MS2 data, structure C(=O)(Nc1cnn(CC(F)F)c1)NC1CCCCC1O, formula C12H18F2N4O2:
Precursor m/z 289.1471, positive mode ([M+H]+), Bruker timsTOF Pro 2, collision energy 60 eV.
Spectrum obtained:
mz,intensity
77.039,15
79.055,69
81.071,100
92.032,37
98.097,62
107.024,6
146.054,7
174.048,6
CCS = 164.3
